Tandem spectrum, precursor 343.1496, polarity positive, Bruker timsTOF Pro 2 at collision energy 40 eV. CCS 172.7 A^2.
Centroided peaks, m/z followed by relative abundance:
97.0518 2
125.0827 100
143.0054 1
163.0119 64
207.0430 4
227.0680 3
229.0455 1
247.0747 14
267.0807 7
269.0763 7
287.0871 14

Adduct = [M+H]+
Neutral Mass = 342.1416
Formula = C14H17F3N6O
Smiles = CC(C)(C)n1ncc(C(=O)Nc2nncn2C2CC2)c1C(F)(F)F
